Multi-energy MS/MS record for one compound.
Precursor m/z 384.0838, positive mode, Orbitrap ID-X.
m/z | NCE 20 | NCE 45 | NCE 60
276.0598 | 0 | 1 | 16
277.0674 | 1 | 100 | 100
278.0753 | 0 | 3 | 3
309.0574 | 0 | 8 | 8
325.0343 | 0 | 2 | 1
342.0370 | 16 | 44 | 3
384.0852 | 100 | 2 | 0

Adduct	[M+H]+
Formula	C19H17N3O2S2
Smiles	CC(C)S(=O)(=O)c1ccc2nccc(Nc3ccc4scnc4c3)c2c1
